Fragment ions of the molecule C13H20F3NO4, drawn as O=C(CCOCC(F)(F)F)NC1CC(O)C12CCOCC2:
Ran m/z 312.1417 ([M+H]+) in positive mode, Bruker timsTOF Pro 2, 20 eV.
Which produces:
M/Z        abundance  Ion
312.1422   100        C13H21F3NO4+
294.1316   53         C13H19F3NO3+
264.1210   15         C12H17F3NO2+
172.0589   37         C5H9F3NO2+
155.0323   10         C5H6F3O2+
140.1078   76         C8H14NO+
123.0814   54
105.0709   18
